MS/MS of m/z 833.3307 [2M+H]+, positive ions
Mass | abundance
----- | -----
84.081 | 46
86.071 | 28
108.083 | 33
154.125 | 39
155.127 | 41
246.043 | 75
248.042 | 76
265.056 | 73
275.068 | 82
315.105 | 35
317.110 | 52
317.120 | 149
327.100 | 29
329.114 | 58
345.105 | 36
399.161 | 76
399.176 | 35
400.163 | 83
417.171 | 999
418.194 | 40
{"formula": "C21H25ClN4O3", "precursor_ion": "C42H51Cl2N8O6+", "fragments": "154.125 C9H16NO+; 108.083 C7H10N+; 84.081 C5H10N+", "smiles": "CC1(C)CN(C(=O)c2nc(C3CC3)n(-c3ccccc3Cl)n2)CC2(CCOC2)O1", "instrument": "Bruker timsTOF Pro 2", "collision_energy": "60 eV", "ccs": "282.1"}
